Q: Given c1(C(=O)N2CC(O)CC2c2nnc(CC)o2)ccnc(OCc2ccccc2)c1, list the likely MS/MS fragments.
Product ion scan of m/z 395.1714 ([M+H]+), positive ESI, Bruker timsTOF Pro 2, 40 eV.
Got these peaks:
91.055 | 100; 122.024 | 6; 166.066 | 3; 184.077 | 8; 189.067 | 6; 212.072 | 15
